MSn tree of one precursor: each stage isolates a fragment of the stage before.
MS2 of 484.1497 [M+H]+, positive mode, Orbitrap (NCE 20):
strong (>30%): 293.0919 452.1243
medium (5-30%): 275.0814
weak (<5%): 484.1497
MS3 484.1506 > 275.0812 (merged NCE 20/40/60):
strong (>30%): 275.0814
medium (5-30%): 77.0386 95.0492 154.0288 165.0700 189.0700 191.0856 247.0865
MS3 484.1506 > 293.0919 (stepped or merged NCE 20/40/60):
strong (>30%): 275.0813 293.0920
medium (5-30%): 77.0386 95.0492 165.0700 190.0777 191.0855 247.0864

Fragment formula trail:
C27H22N3O6+ -(C10H11NO4)-> C17H11N2O2+
{"formula": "C27H21N3O6", "smiles": "COC(=O)c1ccc(C(=O)OC)c(NC(=O)c2c(-c3ccccc3)c(-c3ccccc3)n[nH]c2=O)c1"}
